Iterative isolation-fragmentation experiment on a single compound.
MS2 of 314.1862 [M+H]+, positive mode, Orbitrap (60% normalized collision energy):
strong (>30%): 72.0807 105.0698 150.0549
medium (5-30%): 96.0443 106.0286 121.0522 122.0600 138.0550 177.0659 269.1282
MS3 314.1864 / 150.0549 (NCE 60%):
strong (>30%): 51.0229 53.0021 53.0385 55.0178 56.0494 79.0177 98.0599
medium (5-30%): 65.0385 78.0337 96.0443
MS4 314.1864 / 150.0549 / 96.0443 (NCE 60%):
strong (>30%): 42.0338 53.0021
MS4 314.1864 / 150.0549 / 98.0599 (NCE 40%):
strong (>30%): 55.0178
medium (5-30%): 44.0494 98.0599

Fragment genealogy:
C18H24N3O2+, minus C10H16N2 gives C8H8NO2+, minus C3H2O gives C5H6NO+
C18H24N3O2+, minus C10H16N2 gives C8H8NO2+, minus C3O gives C5H8NO+
Question: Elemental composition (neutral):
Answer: C18H23N3O2
Question: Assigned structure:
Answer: Cc1cccc(CNC(=O)c2ccc(=O)n(CCN(C)C)c2)c1
Question: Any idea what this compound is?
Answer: 1-[2-(DIMETHYLAMINO)ETHYL]-N-[(3-METHYLPHENYL)METHYL]-6-OXO-1,6-DIHYDROPYRIDINE-3-CARBOXAMIDE
